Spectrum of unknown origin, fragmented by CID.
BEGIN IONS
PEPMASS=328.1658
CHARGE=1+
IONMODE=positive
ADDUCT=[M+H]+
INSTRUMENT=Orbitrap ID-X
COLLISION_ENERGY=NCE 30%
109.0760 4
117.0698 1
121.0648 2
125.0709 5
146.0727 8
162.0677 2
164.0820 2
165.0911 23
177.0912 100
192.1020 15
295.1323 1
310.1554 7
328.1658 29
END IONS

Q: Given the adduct [M+H]+, what is the neutral mass? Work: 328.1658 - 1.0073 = 327.1585 Da.
Filtering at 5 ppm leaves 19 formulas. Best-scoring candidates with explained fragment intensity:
C9H23FN7O3P +0.4 ppm, 97%
C18H21N3O3 +0.7 ppm, 100%
C15H22FN3O4 -2.8 ppm, 96%
Fragment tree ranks C18H21N3O3 first (+0.7 ppm, RDBE 10).
Breaking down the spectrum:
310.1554 C18H20N3O2+, loss of water (H2O)
192.1020 C11H14NO2+, loss of C7H8N2O
177.0912 C11H13O2+, loss of C7H9N3O
165.0911 C10H13O2+, loss of C8H9N3O
146.0727 C10H10O+, loss of C8H12N3O2
Bond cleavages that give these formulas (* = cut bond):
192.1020 *N1CCc2cc(OC)c(OC)cc2C1
177.0912 *CCc1cc(OC)c(OC)cc1C*
It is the C18H21N3O3 compound drawn as c1(OC)cc2c(cc1OC)CN(C(=O)c1nc(C)cc(C)n1)CC2.
